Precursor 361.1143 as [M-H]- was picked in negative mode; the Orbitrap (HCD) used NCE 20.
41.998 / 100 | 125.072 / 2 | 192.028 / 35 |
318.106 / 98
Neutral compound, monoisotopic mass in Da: 362.1213. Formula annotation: C17H19FN4O2S. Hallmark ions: 41.998 = cyanate. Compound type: Organoheterocyclic compounds > Thiophenes > Thiophene carboxylic acids and derivatives. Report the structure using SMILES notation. NC(=O)Nc1cc(-c2cccc(F)c2)sc1C(=O)NC1CCCNC1.
